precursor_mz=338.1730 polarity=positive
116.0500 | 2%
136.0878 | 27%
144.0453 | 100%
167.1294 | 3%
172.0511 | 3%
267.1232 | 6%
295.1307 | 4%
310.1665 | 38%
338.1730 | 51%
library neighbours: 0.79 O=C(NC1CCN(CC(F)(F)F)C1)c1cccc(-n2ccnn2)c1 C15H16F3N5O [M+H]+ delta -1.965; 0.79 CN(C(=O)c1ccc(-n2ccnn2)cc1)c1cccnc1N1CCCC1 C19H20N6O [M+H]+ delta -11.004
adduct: [M+H]+
candidate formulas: C17H19N7O (+1.8 ppm), C14H29ClN3O2P (-8.5 ppm), C18H24FNO4 (-9.5 ppm); 39 CHNOPSFCl formulas within 10 ppm
formula: C17H19N7O
smiles: CN(Cc1nnc(C2CC2)n1C)C(=O)c1ccc(-n2ccnn2)cc1
instrument: Bruker timsTOF Pro 2
collision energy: 20 eV
ccs: 189.3
